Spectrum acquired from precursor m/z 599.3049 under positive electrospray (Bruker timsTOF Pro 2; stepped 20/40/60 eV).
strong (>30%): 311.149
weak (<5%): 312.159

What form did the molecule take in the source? [2M+Na]+
Give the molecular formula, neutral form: C15H20N4O2
Fragmentation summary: 311.149 C15H20N4NaO2+
